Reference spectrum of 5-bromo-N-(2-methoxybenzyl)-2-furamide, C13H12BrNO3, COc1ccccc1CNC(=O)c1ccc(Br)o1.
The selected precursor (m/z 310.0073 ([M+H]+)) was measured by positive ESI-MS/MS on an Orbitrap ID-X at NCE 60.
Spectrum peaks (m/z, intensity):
peaks <- data.frame(mass = c(65.038, 91.054, 93.070, 107.049, 109.065, 121.065, 144.081, 172.923),
  abundance = c(50, 999, 141, 40, 256, 326, 33, 211))
